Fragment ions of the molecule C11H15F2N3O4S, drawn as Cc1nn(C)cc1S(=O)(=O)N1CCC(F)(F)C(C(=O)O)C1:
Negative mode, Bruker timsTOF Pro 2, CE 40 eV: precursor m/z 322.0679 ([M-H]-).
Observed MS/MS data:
95.0610;40% (C5H7N2-)|120.0562;5%|158.0146;3%|159.0236;82% (C5H7N2O2S-)
167.0156;3%|174.0342;14% (C5H8N3O2S-)|238.0655;100% (C10H12N3O2S-)
CCS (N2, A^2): 170.4
